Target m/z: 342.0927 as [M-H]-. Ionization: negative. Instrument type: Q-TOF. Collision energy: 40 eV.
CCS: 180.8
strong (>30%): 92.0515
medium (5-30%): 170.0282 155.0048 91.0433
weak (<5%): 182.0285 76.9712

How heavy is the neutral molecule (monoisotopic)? 343.0991. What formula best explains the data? C17H17N3O3S. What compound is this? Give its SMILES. O=C(NCCS(=O)(=O)Nc1ccccc1)c1cc2ccccn2c1.
